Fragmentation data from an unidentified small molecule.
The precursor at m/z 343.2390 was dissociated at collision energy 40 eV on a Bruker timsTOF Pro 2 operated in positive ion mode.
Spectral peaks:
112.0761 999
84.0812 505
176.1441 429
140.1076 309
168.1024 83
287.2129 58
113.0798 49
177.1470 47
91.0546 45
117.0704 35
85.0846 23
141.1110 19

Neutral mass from [M+H]+: 343.2390 - 1.0073 = 342.2317 Da.
Formula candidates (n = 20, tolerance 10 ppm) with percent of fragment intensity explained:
C18H31FN2O3 -0.4 ppm, 91%
C21H30N2O2 +2.9 ppm, 95%
C18H34N2O2S -6.9 ppm, 91%
C14H27FN8O +7.4 ppm, 92%
Note: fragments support C21H30N2O2 best. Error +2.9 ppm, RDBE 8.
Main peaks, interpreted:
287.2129 C18H27N2O+, loss of C3H4O
176.1441 C12H18N+, loss of C9H13NO2
168.1024 C9H14NO2+, loss of C12H17N
140.1076 C8H14NO+, loss of C13H17NO
112.0761 C6H10NO+, loss of C15H21NO
91.0546 C7H7+, loss of C14H24N2O2; benzyl/tropylium
84.0812 C5H10N+, loss of C16H21NO2; tetrahydropyridinium (piperidine type)
Rough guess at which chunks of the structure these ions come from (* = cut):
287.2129 *N1CCCC(C(=O)N2CCCCC2Cc2ccccc2)C1
176.1441 *N1CCCCC1Cc1ccccc1
168.1024 *C(=O)C1CCCN(C(=O)CC)C1
140.1076 *C1CCCN(C(=O)CC)C1
Top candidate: 1-[3-(2-benzylpiperidine-1-carbonyl)piperidin-1-yl]propan-1-one, C21H30N2O2, SMILES CCC(=O)N1CCCC(C(=O)N2CCCCC2Cc2ccccc2)C1
Spatial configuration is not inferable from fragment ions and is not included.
